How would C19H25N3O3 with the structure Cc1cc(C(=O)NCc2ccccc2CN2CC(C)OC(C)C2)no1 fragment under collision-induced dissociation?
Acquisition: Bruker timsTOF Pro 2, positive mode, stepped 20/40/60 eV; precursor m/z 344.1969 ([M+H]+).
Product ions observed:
strong (>30%): 146.0610 229.0981 344.1988
medium (5-30%): 91.0554 105.0709 110.0248 118.0662
weak (<5%): 93.0709 121.0655 218.1551
CCS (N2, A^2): 183.8
